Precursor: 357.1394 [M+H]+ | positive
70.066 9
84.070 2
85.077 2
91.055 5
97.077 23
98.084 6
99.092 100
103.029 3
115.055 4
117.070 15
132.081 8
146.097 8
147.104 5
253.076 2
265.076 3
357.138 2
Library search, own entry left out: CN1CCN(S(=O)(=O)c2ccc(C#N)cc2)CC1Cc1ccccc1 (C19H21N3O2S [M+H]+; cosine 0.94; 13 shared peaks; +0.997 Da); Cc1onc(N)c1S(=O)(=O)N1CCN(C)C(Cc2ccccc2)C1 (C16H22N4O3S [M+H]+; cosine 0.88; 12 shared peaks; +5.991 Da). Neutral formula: C18H20N4O2S. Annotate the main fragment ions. 146.097 C10H12N+; 132.081 C9H10N+; 117.070 C9H9+; 99.092 C5H11N2+; 98.084 C5H10N2+; 97.077 C5H9N2+; 91.055 C7H7+; 70.066 C4H8N+. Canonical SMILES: CN1CCN(S(=O)(=O)c2cncc(C#N)c2)CC1Cc1ccccc1. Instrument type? Bruker timsTOF Pro 2. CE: 40 eV.
